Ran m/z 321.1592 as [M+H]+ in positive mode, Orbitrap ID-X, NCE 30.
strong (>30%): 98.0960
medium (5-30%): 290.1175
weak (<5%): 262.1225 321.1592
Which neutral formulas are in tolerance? C10H18F2N8O2 (-0.5 ppm), C12H21F5N2O2 (-1.2 ppm), C20H20N2O2 (-1.7 ppm), C13H25FN4S2 (+4.5 ppm), C14H26Cl2N4 (-4.8 ppm); 17 CHNOPSFCl formulas within 5 ppm. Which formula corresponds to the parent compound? C20H20N2O2. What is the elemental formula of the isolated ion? C20H21N2O2+. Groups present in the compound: amide, ketone, tertiary amine, benzene ring, piperidine. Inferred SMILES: O=C(CN1CCCCC1)Nc1cccc2c1C(=O)c1ccccc1-2.
